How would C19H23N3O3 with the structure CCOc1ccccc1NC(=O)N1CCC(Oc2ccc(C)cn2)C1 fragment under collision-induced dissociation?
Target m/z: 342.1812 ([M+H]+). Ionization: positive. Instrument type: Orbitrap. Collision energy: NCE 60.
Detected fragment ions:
MAJOR (30-100%) | 70.0649 [C4H8N+] 96.0441 [C5H6NO+] 110.0598 [C6H8NO+] 205.0971 [C11H13N2O2+]
MODERATE (5-30%) | 41.0385 [C3H5+] 53.0384 [C4H5+] 68.0492 [C4H6N+] 69.0332 [C4H5O+] 92.0492 [C6H6N+] 162.0912 [C10H12NO+]
MINOR (0-5%) | 65.0383 [C5H5+] 91.0539 [C7H7+] 94.0648 [C6H8N+] 109.0521 [C6H7NO+] 134.0962 [C9H12N+] 136.0391 [C7H6NO2+] 146.0834 [C9H10N2+] 147.0674 [C9H9NO+] 150.0912 [C9H12NO+]
